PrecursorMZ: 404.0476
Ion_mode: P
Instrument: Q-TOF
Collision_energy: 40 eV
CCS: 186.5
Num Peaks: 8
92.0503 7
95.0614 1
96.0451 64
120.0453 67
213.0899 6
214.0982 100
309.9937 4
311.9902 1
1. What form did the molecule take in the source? [M+H]+
2. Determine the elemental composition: C18H14ClN3O4S
3. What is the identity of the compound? 3-(3-chloro-2-hydroxybenzenesulfonamido)-N-(pyridin-4-yl)benzamide
4. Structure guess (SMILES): O=C(Nc1ccncc1)c1cccc(NS(=O)(=O)c2cccc(Cl)c2O)c1
